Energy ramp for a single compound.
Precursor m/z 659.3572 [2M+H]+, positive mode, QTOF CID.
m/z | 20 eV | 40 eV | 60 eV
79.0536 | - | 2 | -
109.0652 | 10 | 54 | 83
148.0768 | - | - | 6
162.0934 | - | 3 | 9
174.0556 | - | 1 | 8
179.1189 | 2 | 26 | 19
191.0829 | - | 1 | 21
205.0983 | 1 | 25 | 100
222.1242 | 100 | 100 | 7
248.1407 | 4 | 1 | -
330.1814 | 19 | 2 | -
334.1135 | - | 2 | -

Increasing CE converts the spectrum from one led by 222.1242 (C11H16N3O2+) to one led by 205.0983 (C11H13N2O2+).
- What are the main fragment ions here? 330.1814 C18H24N3O3+, 222.1242 C11H16N3O2+, 205.0983 C11H13N2O2+, 191.0829 C10H11N2O2+, 179.1189 C10H15N2O+, 109.0652 C7H9O+
- Deduce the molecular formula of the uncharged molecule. C18H23N3O3
- Top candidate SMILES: c1(C(=O)NC)cccc(CCNC(=O)NC(C)c2ccc(C)o2)c1
